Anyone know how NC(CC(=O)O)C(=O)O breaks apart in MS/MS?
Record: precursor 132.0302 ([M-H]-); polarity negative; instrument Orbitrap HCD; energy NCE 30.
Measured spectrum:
88.0399 999 C3H6NO2-
71.0134 272 C3H3O2-
115.0032 137 C4H3O4-
132.0297 93 C4H6NO4-
72.0085 37 C2H2NO2-
114.0188 29 C4H4NO3-
